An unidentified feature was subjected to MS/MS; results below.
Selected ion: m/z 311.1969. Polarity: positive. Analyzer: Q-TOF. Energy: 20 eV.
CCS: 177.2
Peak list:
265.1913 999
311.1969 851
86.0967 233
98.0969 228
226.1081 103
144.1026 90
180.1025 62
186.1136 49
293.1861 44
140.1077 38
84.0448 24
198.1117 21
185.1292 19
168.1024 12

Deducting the [M+H]+ adduct from the precursor gives 311.1969 - 1.0073 = 310.1896 Da.
22 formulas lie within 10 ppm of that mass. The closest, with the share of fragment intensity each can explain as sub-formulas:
C9H26N8O2S -1.0 ppm, 98%
C16H26N2O4 +1.2 ppm, 100%
C10H27N6O3P +4.5 ppm, 96%
C9H23FN8O3 +6.2 ppm, 99%
The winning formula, C16H26N2O4, shows a +1.2 ppm deviation and RDBE 5.
Taking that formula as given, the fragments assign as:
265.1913 C15H25N2O2+, loss of formic acid (or H2O + CO) (CH2O2)
226.1081 C11H16NO4+, loss of C5H11N
186.1136 C9H16NO3+, loss of C7H11NO
180.1025 C10H14NO2+, loss of C6H13NO2
144.1026 C7H14NO2+, loss of C9H13NO2
98.0969 C6H12N+, loss of C10H15NO4
86.0967 C5H12N+, loss of C11H15NO4
The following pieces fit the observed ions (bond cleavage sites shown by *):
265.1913 *C1(NC(=O)C2CC(=O)N(CC(C)C)C2)CCCCC1
226.1081 *C(=O)CC(*)C(=O)NC1(C(=O)O)CCCCC1
186.1136 *C(*)C(=O)NC1(C(=O)O)CCCCC1
144.1026 *NC1(C(=O)O)CCCCC1
Note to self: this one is CC(C)CN1CC(C(=O)NC2(C(=O)O)CCCCC2)CC1=O, C16H26N2O4.
